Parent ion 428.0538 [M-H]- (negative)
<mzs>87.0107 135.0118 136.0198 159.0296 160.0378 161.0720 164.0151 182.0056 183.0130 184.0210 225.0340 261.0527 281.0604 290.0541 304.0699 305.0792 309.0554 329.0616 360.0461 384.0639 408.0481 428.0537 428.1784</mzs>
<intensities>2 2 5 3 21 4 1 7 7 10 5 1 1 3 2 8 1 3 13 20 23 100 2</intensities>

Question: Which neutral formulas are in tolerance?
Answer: C17H14F3N3O5S (+1.0 ppm), C13H23Cl2F2NO6S (+4.6 ppm), C16H12FN9OS2 (+4.8 ppm), C15H20Cl2F2N3O3P (+5.4 ppm), C27H11NO5 (-6.2 ppm); 283 CHNOPSFCl formulas within 10 ppm
Question: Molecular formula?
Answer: C17H14F3N3O5S
Question: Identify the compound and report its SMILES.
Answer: Cn1c(=O)n(C)c2cc(S(=O)(=O)Nc3ccc(C(=O)O)c(C(F)(F)F)c3)ccc21
Question: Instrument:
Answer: Bruker timsTOF Pro 2
Question: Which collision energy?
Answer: 20/40/60 eV combined
Question: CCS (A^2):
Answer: 193.6
